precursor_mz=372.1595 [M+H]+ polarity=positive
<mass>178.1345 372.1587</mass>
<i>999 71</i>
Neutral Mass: 371.1513
Formula: C19H22ClN5O
Precursor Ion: C19H23ClN5O+
Smiles: Cn1nccc1C1CCCN(CCc2nc(-c3ccc(Cl)cc3)no2)C1
Instrument: Bruker timsTOF Pro 2
Collision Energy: 20 eV
Ccs: 193.1
